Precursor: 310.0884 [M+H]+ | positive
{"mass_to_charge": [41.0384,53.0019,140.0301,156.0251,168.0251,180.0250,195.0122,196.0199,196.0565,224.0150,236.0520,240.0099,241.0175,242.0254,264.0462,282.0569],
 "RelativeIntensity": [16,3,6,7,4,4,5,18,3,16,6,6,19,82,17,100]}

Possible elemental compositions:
C15H13F2NO4 (-0.5 ppm), C13H16ClN5S (-1.2 ppm), C7H17F2N3O6S (+1.7 ppm), C10H17ClFN5OS (-4.9 ppm); 30 CHNOPSFCl formulas within 5 ppm
MolecularFormula:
C15H13F2NO4
Any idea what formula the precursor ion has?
C15H14F2NO4+
In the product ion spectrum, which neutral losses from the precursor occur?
C2H4 (ethylene) to 282.0569
Resolved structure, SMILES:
CCOC(=O)c1cn2c3c(c(F)c(F)cc3c1=O)OCC2C
Which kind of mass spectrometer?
Orbitrap ID-X
Which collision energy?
60% (normalized)
